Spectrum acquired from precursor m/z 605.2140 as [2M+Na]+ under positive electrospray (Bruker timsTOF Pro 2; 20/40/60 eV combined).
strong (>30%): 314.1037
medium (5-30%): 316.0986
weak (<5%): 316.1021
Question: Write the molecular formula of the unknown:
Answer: C15H18ClN3O
